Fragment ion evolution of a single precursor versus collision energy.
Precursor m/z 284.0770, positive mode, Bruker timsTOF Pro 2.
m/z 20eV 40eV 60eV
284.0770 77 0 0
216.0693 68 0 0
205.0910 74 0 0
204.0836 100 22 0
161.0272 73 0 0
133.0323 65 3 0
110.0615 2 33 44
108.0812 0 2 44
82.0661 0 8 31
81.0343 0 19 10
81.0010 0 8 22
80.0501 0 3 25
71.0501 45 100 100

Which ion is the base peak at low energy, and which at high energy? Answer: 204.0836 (C9H12F2NO2+) and 71.0501 (C4H7O+), respectively.
Adduct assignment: [M+H]+. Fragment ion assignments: 216.0693 C9H14NO3S+; 205.0910 C9H13F2NO2+; 204.0836 C9H12F2NO2+; 161.0272 C6H9O3S+; 133.0323 C5H9O2S+; 108.0812 C7H10N+; 82.0661 C5H8N+; 81.0010 CH5O2S+. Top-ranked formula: C10H15F2NO4S. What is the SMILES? C1(C(=O)N2CC(OC(F)F)C2)(S(C)(=O)=O)CCC1. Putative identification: 3-(difluoromethoxy)-1-(1-methanesulfonylcyclobutanecarbonyl)azetidine.
